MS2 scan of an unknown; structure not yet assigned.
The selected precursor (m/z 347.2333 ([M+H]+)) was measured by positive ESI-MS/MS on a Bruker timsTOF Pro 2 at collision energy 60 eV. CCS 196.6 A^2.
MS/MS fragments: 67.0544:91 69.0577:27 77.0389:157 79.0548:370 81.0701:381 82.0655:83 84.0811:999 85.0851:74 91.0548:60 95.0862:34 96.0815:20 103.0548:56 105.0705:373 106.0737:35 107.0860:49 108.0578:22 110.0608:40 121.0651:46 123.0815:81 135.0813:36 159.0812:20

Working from [M+H]+: M = 347.2333 - 1.0073 = 346.2260 Da.
18 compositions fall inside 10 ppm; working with C20H30N2O3 (+1.1 ppm; RDBE 7).
Annotated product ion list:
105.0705 C8H9+, loss of C12H22N2O3
84.0811 C5H10N+, loss of C15H21NO3; tetrahydropyridinium (piperidine type)
81.0701 C6H9+, loss of C14H22N2O3
79.0548 C6H7+, loss of C14H24N2O3
77.0389 C6H5+, loss of C14H26N2O3; phenyl
Verdict: Cc1ccc(C)c(OC2CCN(C(=O)NC3CCC(O)CC3)CC2)c1 (formula C20H30N2O3).
